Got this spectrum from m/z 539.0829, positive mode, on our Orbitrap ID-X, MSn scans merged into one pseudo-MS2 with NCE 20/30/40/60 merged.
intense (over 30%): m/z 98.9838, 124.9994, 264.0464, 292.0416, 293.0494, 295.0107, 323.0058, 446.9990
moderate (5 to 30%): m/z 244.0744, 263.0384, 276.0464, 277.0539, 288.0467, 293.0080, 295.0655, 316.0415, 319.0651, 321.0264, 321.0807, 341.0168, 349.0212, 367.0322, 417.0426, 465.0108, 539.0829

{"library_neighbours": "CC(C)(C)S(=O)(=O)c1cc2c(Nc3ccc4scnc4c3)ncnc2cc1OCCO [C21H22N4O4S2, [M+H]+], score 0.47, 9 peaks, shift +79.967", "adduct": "[M+H]+", "candidate_formulas": "C28H12F6N2O3 (+0.8 ppm), C21H23N4O7PS2 (+1.9 ppm), C12H21ClF5N6O8P (-2.0 ppm), C25H21F3O6S2 (+4.6 ppm); 385 CHNOPSFCl formulas within 5 ppm", "formula": "C21H23N4O7PS2", "fragments": "323.0058 C15H7N4OS2+; 295.0107 C14H7N4S2+; 293.0494 C15H9N4OS+; 124.9994 C2H6O4P+; 98.9838 H4O4P+", "smiles": "CC(C)(C)S(=O)(=O)c1cc2c(Nc3ccc4scnc4c3)ncnc2cc1OCCOP(=O)(O)O"}
